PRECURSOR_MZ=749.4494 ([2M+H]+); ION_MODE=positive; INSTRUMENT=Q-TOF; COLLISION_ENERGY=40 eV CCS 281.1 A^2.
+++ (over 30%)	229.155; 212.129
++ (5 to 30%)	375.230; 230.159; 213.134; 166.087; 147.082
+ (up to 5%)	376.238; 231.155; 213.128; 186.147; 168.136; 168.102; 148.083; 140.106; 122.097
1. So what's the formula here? C21H30N2O4
2. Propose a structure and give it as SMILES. CCOC1CC(O)C12CCN(C(=O)NC1COc3c1ccc(C)c3C)CC2
3. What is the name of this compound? N-(6,7-dimethyl-2,3-dihydro-1-benzofuran-3-yl)-1-ethoxy-3-hydroxy-7-azaspiro[3.5]nonane-7-carboxamide
